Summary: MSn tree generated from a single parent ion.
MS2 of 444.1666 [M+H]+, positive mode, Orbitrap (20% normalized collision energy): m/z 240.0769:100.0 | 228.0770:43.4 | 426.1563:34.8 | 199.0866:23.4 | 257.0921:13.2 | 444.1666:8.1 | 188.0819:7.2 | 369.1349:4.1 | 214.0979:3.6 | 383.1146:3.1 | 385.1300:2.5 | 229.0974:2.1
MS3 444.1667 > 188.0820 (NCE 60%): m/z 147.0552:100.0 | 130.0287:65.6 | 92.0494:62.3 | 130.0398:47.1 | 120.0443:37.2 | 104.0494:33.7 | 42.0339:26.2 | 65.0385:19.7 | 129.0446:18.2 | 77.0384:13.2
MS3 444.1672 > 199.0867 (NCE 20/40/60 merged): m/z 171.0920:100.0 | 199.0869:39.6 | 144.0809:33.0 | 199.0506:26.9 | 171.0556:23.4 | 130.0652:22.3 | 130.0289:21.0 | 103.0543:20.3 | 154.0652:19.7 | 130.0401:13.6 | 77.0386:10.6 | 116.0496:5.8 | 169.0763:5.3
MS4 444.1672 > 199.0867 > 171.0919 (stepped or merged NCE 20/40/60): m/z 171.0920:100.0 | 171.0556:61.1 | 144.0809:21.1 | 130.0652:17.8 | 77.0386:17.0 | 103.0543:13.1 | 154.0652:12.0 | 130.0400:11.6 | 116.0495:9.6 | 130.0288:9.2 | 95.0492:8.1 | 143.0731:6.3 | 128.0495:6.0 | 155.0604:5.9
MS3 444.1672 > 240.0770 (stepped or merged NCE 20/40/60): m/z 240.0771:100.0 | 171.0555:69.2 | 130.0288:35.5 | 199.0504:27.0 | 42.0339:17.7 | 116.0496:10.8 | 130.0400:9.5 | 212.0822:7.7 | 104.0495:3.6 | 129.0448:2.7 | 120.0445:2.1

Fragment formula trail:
C24H22N5O4+ -(C14H12N2O3)-> C10H10N3O+
C24H22N5O4+ -(C12H11N3O3)-> C12H11N2O+ -(CO)-> C11H11N2+
C24H22N5O4+ -(C11H12N2O2)-> C13H10N3O2+
Write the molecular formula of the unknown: C24H21N5O4. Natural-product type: Alkaloids > Anthranilic acid alkaloids > Quinazoline alkaloids. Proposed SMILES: CC1NC2N(C1=O)c1ccccc1C21CC2C(=O)N(C)C(O1)c1nc3ccccc3c(=O)n12. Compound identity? Cottoquinazoline F.
